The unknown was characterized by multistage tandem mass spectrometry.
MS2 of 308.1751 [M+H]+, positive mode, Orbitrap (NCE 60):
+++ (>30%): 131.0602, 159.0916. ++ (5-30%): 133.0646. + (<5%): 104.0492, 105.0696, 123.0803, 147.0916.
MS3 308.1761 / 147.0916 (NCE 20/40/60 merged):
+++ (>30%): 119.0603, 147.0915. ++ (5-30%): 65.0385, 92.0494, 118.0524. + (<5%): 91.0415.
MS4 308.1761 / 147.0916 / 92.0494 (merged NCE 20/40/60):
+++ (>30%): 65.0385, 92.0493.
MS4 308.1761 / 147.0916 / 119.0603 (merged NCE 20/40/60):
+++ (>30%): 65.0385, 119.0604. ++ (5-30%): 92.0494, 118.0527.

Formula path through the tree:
C19H22N3O+, minus C10H11NO gives C9H11N2+, minus C3H5N gives C6H6N+
C19H22N3O+, minus C10H11NO gives C9H11N2+, minus C2H4 gives C7H7N2+
FORMULA	C19H21N3O
SMILES	CCn1nc(CNC(=O)c2cc(C)cc(C)c2)c2ccccc21
